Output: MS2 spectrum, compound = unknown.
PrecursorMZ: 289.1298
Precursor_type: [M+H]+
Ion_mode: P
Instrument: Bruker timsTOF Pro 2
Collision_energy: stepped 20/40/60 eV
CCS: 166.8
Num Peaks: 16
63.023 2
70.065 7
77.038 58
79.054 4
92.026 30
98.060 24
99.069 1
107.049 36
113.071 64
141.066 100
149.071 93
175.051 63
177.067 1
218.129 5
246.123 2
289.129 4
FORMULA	C14H16N4O3
SMILES	COc1cccc(-c2noc(NC3CCN(C)C3=O)n2)c1
